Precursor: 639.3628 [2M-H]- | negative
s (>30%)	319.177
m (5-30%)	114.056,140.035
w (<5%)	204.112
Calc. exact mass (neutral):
320.1848
What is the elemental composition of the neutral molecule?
C16H24N4O3
Functional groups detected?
carboxylic acid; urea; pyrazole
SMILES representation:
Cn1cc(NC(=O)NC2CC(C(=O)O)C2)c(C2CCCCC2)n1
Chemical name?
3-{[(3-cyclohexyl-1-methyl-1H-pyrazol-4-yl)carbamoyl]amino}cyclobutane-1-carboxylic acid
Instrument:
Bruker timsTOF Pro 2
CE:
40 eV
Collision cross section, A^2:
254.8
